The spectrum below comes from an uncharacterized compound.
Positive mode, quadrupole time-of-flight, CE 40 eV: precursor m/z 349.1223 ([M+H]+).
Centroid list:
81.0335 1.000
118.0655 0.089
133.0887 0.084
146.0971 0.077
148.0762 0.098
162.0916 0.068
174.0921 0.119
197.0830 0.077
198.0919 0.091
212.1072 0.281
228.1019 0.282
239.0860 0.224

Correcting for [M+H]+, the parent compound comes out at 349.1223 - 1.0073 = 348.1150 Da.
Filtering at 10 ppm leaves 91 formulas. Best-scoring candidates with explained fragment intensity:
C10H20N8O2S2 -0.1 ppm, 100%
C15H14F2N6O2 +1.1 ppm, 100%
C17H20N2O4S +1.9 ppm, 100%
C12H15F3N6O3 -2.2 ppm, 100%
C10H15ClF2N10 +3.6 ppm, 100%
In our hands C17H20N2O4S and C10H20N8O2S2 covered the product ions equally; we went with C17H20N2O4S (+1.9 ppm, RDBE 9).
Peak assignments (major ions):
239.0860 C11H15N2O2S+, loss of C6H6O2
174.0921 C11H12NO+, loss of C6H9NO3S
162.0916 C10H12NO+, loss of C7H9NO3S
148.0762 C9H10NO+, loss of C8H11NO3S
146.0971 C10H12N+, loss of C7H9NO4S
133.0887 C9H11N+, loss of C8H10NO4S
118.0655 C8H8N+, loss of C9H13NO4S
81.0335 C5H5O+, loss of C12H16N2O3S
We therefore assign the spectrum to CC(=O)N1c2ccc(S(=O)(=O)N(C)Cc3ccoc3)cc2CC1C, a compound of formula C17H20N2O4S.
